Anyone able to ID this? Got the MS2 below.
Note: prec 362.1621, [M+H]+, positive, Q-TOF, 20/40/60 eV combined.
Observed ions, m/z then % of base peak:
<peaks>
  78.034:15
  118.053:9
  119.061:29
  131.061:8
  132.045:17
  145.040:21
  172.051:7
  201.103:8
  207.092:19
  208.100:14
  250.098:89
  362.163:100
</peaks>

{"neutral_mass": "361.1539", "precursor_ion": "C20H20N5O2+", "formula": "C20H19N5O2", "smiles": "CCCc1nc(C(NC(=O)c2cnc3ccccn23)c2ccccc2)no1", "name": "N-[phenyl(5-propyl-1,2,4-oxadiazol-3-yl)methyl]imidazo[1,2-a]pyridine-3-carboxamide"}
